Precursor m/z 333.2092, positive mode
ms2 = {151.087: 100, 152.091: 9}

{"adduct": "[M+H]+", "formula": "C18H25FN4O", "fragments": "151.087 C8H11N2O+", "smiles": "CN(C)C(CNC(=O)c1cc(C(C)(C)C)n[nH]1)c1cccc(F)c1", "instrument": "Bruker timsTOF Pro 2", "collision_energy": "40 eV", "ccs": "188.1"}
